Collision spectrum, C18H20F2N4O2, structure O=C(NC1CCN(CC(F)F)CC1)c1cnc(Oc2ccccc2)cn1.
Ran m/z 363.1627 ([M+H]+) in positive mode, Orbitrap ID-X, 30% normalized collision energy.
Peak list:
Mass, rel_int, Annotation
94.0462, 51, C3H6F2N+
146.0777, 22, C7H10F2N+
148.0932, 999, C7H12F2N+
198.0663, 25, C11H8N3O+
282.1242, 93, C16H16N3O2+
363.1626, 116, C18H21F2N4O2+
